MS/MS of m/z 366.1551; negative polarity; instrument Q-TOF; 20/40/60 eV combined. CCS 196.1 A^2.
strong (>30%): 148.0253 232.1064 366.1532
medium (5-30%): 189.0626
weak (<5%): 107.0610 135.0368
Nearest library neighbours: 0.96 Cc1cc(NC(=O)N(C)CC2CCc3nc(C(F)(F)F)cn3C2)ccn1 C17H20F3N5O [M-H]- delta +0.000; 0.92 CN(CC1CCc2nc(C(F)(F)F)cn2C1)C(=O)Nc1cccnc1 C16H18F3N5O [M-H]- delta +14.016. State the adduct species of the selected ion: [M-H]-. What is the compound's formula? C17H20F3N5O. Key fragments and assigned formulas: 232.1064 C10H13F3N3-, 189.0626 C8H8F3N2-, 107.0610 C6H7N2-. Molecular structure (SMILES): Cc1cnccc1NC(=O)N(C)CC1CCc2nc(C(F)(F)F)cn2C1.
